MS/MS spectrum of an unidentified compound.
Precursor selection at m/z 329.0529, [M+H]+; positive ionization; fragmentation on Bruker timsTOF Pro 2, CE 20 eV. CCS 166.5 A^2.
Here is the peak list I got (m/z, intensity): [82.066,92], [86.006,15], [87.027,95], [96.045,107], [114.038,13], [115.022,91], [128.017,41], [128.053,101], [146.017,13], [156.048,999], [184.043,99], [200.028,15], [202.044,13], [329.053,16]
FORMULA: C14H14ClFN2O2S
GROUPS: amide; thioether; benzene ring; aryl fluoride; aryl chloride
SMILES: Cc1cc(CSC(C)C(=O)Nc2ccc(F)cc2Cl)on1
